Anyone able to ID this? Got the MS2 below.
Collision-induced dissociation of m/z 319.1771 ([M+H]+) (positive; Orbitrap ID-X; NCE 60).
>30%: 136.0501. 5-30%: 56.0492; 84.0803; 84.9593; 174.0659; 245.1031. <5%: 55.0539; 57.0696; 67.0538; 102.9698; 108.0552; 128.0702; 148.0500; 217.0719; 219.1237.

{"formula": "C16H22N4O3", "smiles": "C1CN(C(=O)OC(C)(C)C)CCC1n1c(=O)[nH]c2ncccc21"}
